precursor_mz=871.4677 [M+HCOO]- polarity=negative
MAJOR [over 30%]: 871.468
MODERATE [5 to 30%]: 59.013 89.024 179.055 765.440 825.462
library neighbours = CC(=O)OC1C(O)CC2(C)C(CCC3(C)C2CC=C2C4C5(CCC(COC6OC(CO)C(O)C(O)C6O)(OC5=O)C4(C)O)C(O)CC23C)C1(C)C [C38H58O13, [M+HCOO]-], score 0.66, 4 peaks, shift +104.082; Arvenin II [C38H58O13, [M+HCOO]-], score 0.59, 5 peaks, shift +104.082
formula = C43H70O15
diagnostic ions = 59.013 = acetate or sugar cross-ring ion
class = Steroidal glycosides
smiles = CC(=O)OC1C(OC2CCC34CC35CCC3(C)C(C6(C)CCC(C(C)(C)O)O6)C(O)CC3(C)C5CC(OC3OC(CO)C(O)C(O)C3O)C4C2(C)C)OCC(O)C1O
name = Astragaloside II
reported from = Astragalus mongholicus, Astragalus membranaceus, Astragalus oleifolius and others
instrument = Orbitrap ID-X
collision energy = NCE 20
